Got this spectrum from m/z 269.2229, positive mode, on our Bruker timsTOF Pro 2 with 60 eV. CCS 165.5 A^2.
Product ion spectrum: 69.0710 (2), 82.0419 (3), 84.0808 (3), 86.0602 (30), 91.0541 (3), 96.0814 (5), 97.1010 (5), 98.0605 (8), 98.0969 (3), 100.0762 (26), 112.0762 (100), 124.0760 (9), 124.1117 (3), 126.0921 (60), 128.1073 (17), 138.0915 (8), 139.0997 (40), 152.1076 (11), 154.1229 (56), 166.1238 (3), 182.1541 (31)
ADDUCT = [M+H]+
FORMULA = C15H28N2O2
SMILES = CC(CN1CCOCC1)NC(=O)C(C)(C)C1CCC1
NAME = 2-cyclobutyl-2-methyl-N-[1-(morpholin-4-yl)propan-2-yl]propanamide
